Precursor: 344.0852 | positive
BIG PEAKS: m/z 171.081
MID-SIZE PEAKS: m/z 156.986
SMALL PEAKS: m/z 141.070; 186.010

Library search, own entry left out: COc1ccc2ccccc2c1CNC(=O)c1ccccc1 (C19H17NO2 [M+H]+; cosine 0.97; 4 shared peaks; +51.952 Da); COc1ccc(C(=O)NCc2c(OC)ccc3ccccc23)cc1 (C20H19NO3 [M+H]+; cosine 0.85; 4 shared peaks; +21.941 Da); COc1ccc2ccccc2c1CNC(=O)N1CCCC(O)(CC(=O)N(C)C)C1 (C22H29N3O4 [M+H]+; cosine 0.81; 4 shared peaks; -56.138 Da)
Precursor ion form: [M+H]+
Possible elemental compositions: C19H15ClFNO2 (+1.1 ppm), C10H22N3O4PS2 (-2.9 ppm), C17H14FN3O2S (-3.4 ppm), C15H13F4N3S (+3.8 ppm), C14H15ClF5NO (+4.9 ppm); 92 CHNOPSFCl formulas within 10 ppm
From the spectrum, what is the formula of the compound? C19H15ClFNO2
Title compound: 2-chloro-4-fluoro-N-[(2-methoxynaphthalen-1-yl)methyl]benzamide
Structural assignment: COc1ccc2ccccc2c1CNC(=O)c1ccc(F)cc1Cl
Which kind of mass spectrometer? Bruker timsTOF Pro 2
Energy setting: 20 eV
CCS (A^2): 183.6
